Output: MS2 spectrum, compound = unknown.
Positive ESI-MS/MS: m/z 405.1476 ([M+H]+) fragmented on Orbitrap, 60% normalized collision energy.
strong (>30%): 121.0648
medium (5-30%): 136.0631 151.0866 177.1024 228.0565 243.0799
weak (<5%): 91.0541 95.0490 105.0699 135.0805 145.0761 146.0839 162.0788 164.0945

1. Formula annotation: C20H24N2O5S
2. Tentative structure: COc1ccc(CCC(=O)Nc2cc(N3CCCS3(=O)=O)ccc2OC)cc1
